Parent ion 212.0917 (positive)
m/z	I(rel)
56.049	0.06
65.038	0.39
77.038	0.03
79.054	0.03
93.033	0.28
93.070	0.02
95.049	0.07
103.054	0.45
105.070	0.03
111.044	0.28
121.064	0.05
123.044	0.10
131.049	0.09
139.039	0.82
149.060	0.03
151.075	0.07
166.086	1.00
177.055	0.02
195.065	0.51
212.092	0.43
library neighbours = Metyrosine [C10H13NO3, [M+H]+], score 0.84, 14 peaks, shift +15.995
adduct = [M+H]+
formula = C10H13NO4
fragments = 195.065 C10H11O4+; 166.086 C9H12NO2+; 103.054 C8H7+
class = Phenylpropanoids and polyketides / Phenylpropanoic acids
name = methyldopa
smiles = CC(N)(Cc1ccc(O)c(O)c1)C(=O)O
instrument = Orbitrap ID-X
collision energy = merged NCE 15/20/60
